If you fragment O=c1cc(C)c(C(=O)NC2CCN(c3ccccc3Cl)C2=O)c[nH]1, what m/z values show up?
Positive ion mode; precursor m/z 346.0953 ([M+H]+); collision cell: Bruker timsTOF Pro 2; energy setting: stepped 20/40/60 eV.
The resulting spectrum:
minor, 0-5%: [80.0496 [C5H6N+], 194.0373 [C10H9ClNO+], 211.0639 [C10H12ClN2O+], 328.0842 [C17H15ClN3O2+]]
moderate, 5-30%: [108.0446 [C6H6NO+], 140.0266 [C7H7ClN+], 346.0950 [C17H17ClN3O3+]]
major, 30-100%: [136.0398 [C7H6NO2+]]
CCS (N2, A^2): 187.2
